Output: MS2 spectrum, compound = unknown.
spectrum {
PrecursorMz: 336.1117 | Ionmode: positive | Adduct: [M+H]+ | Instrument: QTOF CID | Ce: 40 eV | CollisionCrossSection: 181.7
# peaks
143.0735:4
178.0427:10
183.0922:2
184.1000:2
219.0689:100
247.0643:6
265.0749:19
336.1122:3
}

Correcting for [M+H]+, the parent compound comes out at 336.1117 - 1.0073 = 335.1044 Da.
Accurate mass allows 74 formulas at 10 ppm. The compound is C16H18ClN3O3 (+2.3 ppm, 9 rings plus double bonds).
Assign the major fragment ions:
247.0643 C13H12ClN2O+, loss of C3H7NO2
219.0689 C12H12ClN2+, loss of C4H7NO3
Product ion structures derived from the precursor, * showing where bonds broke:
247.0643 *C(=O)Cc1c(C)nn(-c2ccc(Cl)cc2)c1C
219.0689 *Cc1c(C)nn(-c2ccc(Cl)cc2)c1C
Identified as C(C(=O)N(C)CC(=O)O)c1c(C)nn(-c2ccc(Cl)cc2)c1C (molecular formula C16H18ClN3O3).
